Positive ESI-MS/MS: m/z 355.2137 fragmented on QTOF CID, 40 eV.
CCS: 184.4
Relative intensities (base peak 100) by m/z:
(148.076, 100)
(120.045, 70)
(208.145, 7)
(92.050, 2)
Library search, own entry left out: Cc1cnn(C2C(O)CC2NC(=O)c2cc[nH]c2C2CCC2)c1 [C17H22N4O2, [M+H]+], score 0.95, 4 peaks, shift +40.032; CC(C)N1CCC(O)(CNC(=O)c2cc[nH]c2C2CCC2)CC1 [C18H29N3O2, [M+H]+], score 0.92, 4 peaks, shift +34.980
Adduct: [M+H]+
Which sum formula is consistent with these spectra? C20H26N4O2
Which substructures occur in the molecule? amide; pyrrolidine
Translate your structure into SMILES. CCc1nnc(C23CCCC2CN(C(=O)c2cc[nH]c2C2CCC2)C3)o1
